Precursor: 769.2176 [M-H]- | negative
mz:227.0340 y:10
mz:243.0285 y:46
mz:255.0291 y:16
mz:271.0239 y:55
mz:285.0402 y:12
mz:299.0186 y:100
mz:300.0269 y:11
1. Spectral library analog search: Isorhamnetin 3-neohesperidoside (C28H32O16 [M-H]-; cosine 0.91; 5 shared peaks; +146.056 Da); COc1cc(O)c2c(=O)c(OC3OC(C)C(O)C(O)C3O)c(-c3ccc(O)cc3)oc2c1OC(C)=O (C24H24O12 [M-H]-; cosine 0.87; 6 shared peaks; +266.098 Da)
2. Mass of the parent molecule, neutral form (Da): 770.2269
3. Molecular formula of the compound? C34H42O20
4. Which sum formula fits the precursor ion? C34H41O20-
5. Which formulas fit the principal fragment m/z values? 299.0186 C15H7O7-, 271.0239 C14H7O6-, 255.0291 C14H7O5-
6. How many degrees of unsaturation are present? 14
7. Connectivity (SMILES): COc1cc(-c2oc3cc(O)cc(O)c3c(=O)c2OC2OC(COC3OC(C)C(O)C(O)C3O)C(O)C(O)C2OC2OC(C)C(O)C(O)C2O)ccc1O
8. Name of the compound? Typhaneoside
9. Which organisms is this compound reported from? Calendula officinalis
10. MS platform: Orbitrap ID-X
11. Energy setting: NCE 60%
